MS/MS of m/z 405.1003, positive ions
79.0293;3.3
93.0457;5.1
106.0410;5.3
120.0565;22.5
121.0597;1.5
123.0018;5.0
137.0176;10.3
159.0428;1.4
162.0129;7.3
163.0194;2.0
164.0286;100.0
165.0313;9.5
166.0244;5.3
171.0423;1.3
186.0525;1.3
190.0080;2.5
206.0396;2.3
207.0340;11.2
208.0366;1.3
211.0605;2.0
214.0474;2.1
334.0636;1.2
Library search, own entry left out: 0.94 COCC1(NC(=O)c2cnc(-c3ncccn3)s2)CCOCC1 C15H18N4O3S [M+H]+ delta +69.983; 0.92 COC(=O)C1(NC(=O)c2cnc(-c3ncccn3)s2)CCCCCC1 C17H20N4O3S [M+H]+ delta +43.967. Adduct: [M+H]+. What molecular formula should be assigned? C19H15F3N4OS. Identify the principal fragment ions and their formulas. 207.0340 C8H7N4OS+; 79.0293 C4H3N2+. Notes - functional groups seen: amide; benzene ring; thiazole; pyrimidine; trifluoromethyl. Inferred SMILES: O=C(NC1(c2cccc(C(F)(F)F)c2)CCC1)c1cnc(-c2ncccn2)s1. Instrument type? Bruker timsTOF Pro 2. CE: 60 eV. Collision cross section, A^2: 196.4.
